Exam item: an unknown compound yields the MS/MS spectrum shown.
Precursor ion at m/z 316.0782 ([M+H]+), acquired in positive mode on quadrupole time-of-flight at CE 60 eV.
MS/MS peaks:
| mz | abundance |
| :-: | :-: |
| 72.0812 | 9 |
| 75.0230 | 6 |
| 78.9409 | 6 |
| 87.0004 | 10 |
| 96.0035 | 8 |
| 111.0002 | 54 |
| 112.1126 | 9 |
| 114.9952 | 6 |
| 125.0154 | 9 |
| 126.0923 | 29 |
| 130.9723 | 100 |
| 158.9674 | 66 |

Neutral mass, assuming [M+H]+: 316.0782 - 1.0073 = 315.0709 Da.
Accurate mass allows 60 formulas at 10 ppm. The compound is C14H18ClNO3S (+4.2 ppm, 6 rings plus double bonds).
Peak-by-peak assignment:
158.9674 C6H4ClOS+, loss of C8H15NO2
130.9723 C5H4ClS+, loss of C9H15NO3
126.0923 C7H12NO+, loss of C7H7ClO2S
125.0154 C7H6Cl+, loss of C7H13NO3S; chlorobenzyl
111.0002 C6H4Cl+, loss of C8H15NO3S
Which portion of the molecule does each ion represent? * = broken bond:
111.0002 *c1ccc(Cl)cc1
What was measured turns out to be C=C(C)CNC(=O)C(C)(C)S(=O)(=O)c1ccc(Cl)cc1, i.e. C14H18ClNO3S.
